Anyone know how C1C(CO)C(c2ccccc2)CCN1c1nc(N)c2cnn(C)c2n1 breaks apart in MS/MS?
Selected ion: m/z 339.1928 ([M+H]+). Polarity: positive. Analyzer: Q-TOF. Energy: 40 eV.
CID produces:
339.193 : 9 <C18H23N6O+>, 321.183 : 4 <C18H21N6+>, 217.120 : 51 <C10H13N6+>, 203.104 : 7 <C9H11N6+>, 191.104 : 100 <C8H11N6+>, 177.089 : 31 <C7H9N6+>, 165.088 : 3 <C6H9N6+>, 148.062 : 15 <C6H6N5+>, 131.086 : 3 <C10H11+>, 129.070 : 9 <C10H9+>, 117.071 : 4 <C9H9+>, 91.055 : 3 <C7H7+>
